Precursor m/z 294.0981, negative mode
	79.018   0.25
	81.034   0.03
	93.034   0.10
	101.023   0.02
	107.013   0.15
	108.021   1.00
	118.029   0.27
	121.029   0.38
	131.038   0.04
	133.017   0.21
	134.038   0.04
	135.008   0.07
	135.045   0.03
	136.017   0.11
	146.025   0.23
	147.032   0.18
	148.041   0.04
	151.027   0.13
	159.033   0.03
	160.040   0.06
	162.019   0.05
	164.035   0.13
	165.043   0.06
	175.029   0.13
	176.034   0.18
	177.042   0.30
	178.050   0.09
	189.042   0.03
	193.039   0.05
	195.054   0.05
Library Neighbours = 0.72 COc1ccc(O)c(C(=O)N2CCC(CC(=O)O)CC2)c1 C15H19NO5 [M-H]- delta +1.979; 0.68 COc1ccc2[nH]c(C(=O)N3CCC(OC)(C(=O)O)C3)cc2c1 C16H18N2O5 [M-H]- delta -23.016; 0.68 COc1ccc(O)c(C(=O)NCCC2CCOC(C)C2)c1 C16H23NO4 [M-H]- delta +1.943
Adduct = [M-H]-
Neutral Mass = 295.1056
Candidate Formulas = C14H17NO6 (-0.7 ppm), C10H13F4N5O (-0.8 ppm), C15H18FNO2S (+3.9 ppm), C11H18FNO7 (-4.6 ppm), C15H13N5O2 (-5.2 ppm); 29 CHNOPSFCl formulas within 10 ppm
Formula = C14H17NO6
Groups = carboxylic acid; amide; phenol; methoxy; benzene ring; morpholine
Smiles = c1cc(OC)cc(C(=O)N2CCOCC2CC(=O)O)c1O
Instrument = Bruker timsTOF Pro 2
Collision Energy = 60 eV
Ccs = 175.3
